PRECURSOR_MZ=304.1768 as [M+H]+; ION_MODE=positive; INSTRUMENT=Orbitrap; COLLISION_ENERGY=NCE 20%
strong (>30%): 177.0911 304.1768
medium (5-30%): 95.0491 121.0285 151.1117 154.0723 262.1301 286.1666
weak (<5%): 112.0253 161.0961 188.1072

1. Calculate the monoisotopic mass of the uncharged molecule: 303.1695
2. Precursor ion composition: C15H22N5O2+
3. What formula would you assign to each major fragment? 286.1666 C15H20N5O+, 262.1301 C12H16N5O2+, 177.0911 C11H13O2+, 151.1117 C10H15O+, 95.0491 C6H7O+
4. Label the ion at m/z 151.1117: C10H15O+
5. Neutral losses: H2O (water) to 286.1666; C3H6 (propene) to 262.1301
6. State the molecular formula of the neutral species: C15H21N5O2
7. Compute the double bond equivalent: 8
8. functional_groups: amide, benzene ring
9. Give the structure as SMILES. CCCCOc1ccc(C(=O)Nc2nnn(CCC)n2)cc1
